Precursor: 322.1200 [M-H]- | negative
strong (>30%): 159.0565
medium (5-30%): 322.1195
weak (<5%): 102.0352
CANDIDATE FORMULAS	C9H19FN7O3P (+0.5 ppm), C18H17N3O3 (+0.9 ppm), C12H23Cl2N5O (-2.1 ppm), C16H16F3N3O (+8.4 ppm), C15H21N3O3S (-9.6 ppm); 44 CHNOPSFCl formulas within 10 ppm
FORMULA	C18H17N3O3
FRAGMENTS	159.0565 C9H7N2O-
SMILES	CCOc1ccc(NC(=O)Cc2n[nH]c(=O)c3ccccc23)cc1
NAME	N-(4-ethoxyphenyl)-2-(4-oxo-3,4-dihydrophthalazin-1-yl)acetamide
INSTRUMENT	Bruker timsTOF Pro 2
COLLISION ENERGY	20/40/60 eV combined
CCS	185.0
